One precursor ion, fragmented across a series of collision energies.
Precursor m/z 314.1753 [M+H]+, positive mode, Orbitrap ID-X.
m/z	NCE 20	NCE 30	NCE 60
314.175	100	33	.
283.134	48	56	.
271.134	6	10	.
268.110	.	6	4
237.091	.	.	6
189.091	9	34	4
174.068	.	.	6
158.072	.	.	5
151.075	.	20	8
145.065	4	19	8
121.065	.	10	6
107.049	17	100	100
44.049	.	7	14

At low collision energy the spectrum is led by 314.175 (C19H24NO3+); at high energy, 107.049 (C7H7O+) takes over.
Base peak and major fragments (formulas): 283.134 C18H19O3+, 189.091 C12H13O2+, 151.075 C9H11O2+, 145.065 C10H9O+, 107.049 C7H7O+, 44.049 C2H6N+. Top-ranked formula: C19H23NO3. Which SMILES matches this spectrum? COc1cc2c(cc1OC)C(Cc1ccc(O)cc1)N(C)CC2. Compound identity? Armepavine. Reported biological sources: Nelumbo nucifera, Berberis integerrima and others.
